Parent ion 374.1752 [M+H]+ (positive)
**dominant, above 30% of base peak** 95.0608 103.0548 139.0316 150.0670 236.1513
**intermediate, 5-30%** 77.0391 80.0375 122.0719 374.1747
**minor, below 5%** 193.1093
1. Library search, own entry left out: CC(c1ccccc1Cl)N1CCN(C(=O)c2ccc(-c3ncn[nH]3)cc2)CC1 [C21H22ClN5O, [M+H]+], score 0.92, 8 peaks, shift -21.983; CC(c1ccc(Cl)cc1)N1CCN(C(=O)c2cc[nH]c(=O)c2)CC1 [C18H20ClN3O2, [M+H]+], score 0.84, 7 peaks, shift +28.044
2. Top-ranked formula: C19H24ClN5O
3. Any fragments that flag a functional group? 77.0391 = phenyl
4. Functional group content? amide; tertiary amine; benzene ring; piperazine; aryl chloride
5. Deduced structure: CC(c1ccc(Cl)cc1)N1CCN(C(=O)c2cnc(N(C)C)cn2)CC1
6. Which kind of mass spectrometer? Bruker timsTOF Pro 2
7. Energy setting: stepped 20/40/60 eV
8. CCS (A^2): 197.1
